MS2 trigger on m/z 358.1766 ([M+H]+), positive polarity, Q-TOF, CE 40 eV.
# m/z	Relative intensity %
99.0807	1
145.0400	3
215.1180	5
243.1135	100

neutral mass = 357.1689
candidate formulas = C11H25ClFN7O3 (+0.5 ppm), C19H23N3O4 (+1.3 ppm), C16H24FN3O5 (-1.9 ppm); 55 CHNOPSFCl formulas within 10 ppm
formula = C19H23N3O4
precursor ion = C19H24N3O4+
smiles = CC(C)(C)Cc1nc(-c2cccc(C(=O)N3CCCC3C(=O)O)c2)no1
